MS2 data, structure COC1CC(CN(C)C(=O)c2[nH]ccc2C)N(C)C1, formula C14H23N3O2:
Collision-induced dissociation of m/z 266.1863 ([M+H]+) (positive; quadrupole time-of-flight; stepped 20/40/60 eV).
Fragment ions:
mass/charge	266.1867	159.1501	128.1076	108.0451	96.0814	94.0656	81.0577	80.0500
rel_int	17	93	100	13	16	5	3	3
CCS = 158.0
